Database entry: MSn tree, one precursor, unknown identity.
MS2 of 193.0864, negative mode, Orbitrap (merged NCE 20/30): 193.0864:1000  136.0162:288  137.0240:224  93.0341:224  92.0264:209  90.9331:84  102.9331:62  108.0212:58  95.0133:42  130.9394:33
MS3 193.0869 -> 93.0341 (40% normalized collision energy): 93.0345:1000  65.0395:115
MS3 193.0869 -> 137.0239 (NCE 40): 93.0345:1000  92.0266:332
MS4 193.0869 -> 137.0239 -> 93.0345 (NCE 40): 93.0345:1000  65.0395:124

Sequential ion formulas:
C11H13O3- -(C5H8O2)-> C6H5O-
C11H13O3- -(C4H8)-> C7H5O3- -(CO2)-> C6H5O-
Adduct: [M-H]-
Formula: C11H14O3
Smiles: CCCCOC(=O)c1ccc(O)cc1
Name: Butyl 4-hydroxybenzoate
